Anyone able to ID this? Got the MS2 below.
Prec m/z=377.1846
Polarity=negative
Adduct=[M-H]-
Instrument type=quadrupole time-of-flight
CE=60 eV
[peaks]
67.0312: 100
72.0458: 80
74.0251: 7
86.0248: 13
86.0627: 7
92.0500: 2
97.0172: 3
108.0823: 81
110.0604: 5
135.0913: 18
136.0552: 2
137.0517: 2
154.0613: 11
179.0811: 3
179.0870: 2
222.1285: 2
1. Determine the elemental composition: C18H26N4O5
2. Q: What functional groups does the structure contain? carboxylic acid; amide; morpholine; pyrazole
3. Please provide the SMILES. CC(=O)N(CC(=O)O)CC1CN(C(=O)c2ccnn2C2CCCC2)CCO1
